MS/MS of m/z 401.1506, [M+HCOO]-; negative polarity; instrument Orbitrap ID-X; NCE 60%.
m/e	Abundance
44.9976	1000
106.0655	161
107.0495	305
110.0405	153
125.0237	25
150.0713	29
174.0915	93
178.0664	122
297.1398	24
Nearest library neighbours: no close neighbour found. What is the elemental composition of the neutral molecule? C20H21FN2O3. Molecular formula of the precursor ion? C21H22FN2O5-. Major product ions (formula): 174.0915 C11H12NO-, 110.0405 C6H5FN-, 107.0495 C7H7O-, 106.0655 C7H8N-. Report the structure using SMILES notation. Cc1ccc(OCC(=O)NCC2CC(=O)N(c3ccc(F)cc3)C2)cc1.
